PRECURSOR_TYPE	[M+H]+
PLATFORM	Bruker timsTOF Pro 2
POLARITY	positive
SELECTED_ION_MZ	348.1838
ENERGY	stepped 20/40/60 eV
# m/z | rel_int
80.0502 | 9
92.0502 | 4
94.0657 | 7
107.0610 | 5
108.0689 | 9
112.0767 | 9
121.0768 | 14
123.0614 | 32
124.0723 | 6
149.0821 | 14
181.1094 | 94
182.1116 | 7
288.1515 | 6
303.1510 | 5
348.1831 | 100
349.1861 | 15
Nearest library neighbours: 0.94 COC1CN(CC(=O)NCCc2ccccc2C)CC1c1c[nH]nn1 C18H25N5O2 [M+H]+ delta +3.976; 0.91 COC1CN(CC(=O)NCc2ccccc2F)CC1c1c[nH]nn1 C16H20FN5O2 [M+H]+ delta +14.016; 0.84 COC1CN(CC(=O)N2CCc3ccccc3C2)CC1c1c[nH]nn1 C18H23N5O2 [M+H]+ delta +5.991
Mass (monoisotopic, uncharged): 347.1758
Formula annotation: C17H22FN5O2
Tentative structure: c1(CNC(=O)CN2CC(OC)C(c3c[nH]nn3)C2)ccc(C)c(F)c1
